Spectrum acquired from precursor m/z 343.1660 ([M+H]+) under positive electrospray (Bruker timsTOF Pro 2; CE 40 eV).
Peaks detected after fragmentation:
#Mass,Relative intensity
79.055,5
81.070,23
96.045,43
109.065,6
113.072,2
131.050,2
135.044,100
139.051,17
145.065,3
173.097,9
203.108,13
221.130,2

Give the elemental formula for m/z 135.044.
C8H7O2+
Q: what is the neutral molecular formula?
C19H22N2O4
Q: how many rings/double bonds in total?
10
Functional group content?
amide; benzene ring
What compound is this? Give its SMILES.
Cc1cc(CNC(=O)C2(c3ccc4c(c3)OCO4)CCCCC2)on1
